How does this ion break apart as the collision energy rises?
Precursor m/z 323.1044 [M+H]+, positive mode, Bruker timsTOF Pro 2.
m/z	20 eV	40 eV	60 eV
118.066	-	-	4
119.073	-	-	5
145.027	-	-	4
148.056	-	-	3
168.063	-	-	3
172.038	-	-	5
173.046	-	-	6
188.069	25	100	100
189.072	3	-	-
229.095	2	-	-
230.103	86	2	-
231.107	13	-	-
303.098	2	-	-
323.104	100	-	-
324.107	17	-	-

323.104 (C13H18F3N2O2S+) is most intense at low collision energy but is overtaken by 188.069 (C9H9F3N+) at high collision energy.
Fragments: 188.069 C9H9F3N+
Formula: C13H17F3N2O2S
Smiles: CCS(=O)(=O)N1CCN(c2cccc(C(F)(F)F)c2)CC1
Name: 1-(ethanesulfonyl)-4-[3-(trifluoromethyl)phenyl]piperazine
